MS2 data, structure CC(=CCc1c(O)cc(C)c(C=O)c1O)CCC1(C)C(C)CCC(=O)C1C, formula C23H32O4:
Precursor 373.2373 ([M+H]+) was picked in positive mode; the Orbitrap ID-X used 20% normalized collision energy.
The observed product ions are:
intense (>30%) at m/z 165.0549.
moderate (5-30%) at m/z 373.2376,355.2270,345.2425,221.1905,191.1796,177.1642,137.0598.
